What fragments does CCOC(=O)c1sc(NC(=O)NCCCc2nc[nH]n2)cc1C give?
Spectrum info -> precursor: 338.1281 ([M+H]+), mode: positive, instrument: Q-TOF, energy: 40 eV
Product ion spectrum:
81.0584 5
82.0407 8 C3H4N3+
110.0719 100 C5H8N3+
113.0297 10 C5H7NS+
114.0381 9 C5H8NS+
140.0173 12 C6H6NOS+
153.0777 27 C6H9N4O+
158.0274 13 C6H8NO2S+
165.9961 6 C7H4NO2S+
186.0591 8 C8H12NO2S+
CCS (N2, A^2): 189.4
